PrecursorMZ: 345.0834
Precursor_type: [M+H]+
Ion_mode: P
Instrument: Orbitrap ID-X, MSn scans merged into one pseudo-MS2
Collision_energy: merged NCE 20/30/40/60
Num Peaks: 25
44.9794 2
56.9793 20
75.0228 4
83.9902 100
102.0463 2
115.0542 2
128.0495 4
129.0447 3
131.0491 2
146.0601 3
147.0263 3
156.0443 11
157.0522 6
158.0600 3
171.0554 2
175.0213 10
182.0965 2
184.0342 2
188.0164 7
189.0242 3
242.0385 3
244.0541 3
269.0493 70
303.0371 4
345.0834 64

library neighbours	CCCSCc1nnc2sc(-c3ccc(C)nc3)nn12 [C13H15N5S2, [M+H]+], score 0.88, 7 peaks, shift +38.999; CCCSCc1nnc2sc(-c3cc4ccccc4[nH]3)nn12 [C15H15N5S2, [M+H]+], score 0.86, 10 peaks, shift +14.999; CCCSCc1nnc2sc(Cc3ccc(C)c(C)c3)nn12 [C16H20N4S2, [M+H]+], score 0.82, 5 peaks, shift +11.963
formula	C16H16N4OS2
fragments	303.0371 C13H11N4OS2+, 269.0493 C13H9N4OS+, 56.9793 C2HS+
neutral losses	C3H6 (propene) to 303.0371
rdbe	11
smiles	Cc1c(-c2nn3c(CSC(C)C)nnc3s2)oc2ccccc12
